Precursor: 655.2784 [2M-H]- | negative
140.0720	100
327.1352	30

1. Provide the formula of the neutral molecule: C18H20N2O4
2. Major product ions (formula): 327.1352 C18H19N2O4-; 140.0720 C7H10NO2-
3. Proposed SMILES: O=C(O)C1CC2CCC1N2C(=O)CN1C(=O)CCc2ccccc21
4. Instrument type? Bruker timsTOF Pro 2
5. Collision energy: 60 eV
6. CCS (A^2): 242.1
